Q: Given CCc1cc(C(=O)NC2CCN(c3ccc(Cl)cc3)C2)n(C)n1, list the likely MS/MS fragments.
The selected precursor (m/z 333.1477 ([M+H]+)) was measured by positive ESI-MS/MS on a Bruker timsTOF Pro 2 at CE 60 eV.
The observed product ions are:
180.058 9 C10H11ClN+
178.042 6 C10H9ClN+
145.088 2 C10H11N+
144.081 5 C10H10N+
143.073 7 C10H9N+
140.027 10 C7H7ClN+
138.011 23 C7H5ClN+
137.071 100 C7H9N2O+
130.066 6 C9H8N+
122.048 7
117.058 10 C8H7N+
111.092 8 C6H11N2+
111.000 26 C6H4Cl+
109.077 2 C6H9N2+
94.053 6 C5H6N2+
83.061 13 C4H7N2+
82.029 3 C4H4NO+
81.045 11 C4H5N2+
75.023 2 C6H3+
CCS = 186.3
